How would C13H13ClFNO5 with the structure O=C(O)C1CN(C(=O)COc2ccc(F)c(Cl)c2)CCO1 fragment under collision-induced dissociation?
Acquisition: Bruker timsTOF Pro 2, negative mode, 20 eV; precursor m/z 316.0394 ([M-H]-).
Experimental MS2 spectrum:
130.051:11[C5H8NO3-] 144.986:74[C6H3ClFO-] 170.018:21[C8H6ClFN-] 184.981:5[C8H3ClFO2-] 202.991:3 228.023:20[C10H8ClFNO2-] 316.039:100[C13H12ClFNO5-]
Collision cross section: 166.5
